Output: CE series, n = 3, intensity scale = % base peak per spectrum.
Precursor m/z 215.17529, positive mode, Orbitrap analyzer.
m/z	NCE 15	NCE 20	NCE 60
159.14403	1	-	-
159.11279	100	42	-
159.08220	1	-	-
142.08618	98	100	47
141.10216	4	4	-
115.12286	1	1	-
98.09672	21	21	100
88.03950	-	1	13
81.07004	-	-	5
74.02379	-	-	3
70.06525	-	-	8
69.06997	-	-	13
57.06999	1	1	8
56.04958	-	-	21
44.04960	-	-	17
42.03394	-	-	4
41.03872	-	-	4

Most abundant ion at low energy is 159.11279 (C7H15N2O2+); at high energy it is 98.09672 (C6H12N+).
ADDUCT: [M+H]+
FORMULA: C11H22N2O2
CLASS: Organoheterocyclic compounds / Piperidines
SMILES: CC(C)(C)OC(=O)N1CCC(CN)CC1
